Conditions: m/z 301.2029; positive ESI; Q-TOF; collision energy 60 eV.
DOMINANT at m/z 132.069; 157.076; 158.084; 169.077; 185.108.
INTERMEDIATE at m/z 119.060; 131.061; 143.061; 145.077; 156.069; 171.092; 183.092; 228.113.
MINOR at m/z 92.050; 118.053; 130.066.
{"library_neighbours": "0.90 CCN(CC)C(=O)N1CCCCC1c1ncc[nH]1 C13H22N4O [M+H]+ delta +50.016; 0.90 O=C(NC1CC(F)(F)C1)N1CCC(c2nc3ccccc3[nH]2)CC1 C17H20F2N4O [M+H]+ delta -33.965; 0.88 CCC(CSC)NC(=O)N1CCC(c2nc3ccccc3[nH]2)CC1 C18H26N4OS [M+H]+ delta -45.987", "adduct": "[M+H]+", "formula": "C17H24N4O", "groups": "urea; benzene ring; piperidine; imidazole", "smiles": "CC(C)N(C)C(=O)N1CCC(c2nc3ccccc3[nH]2)CC1"}
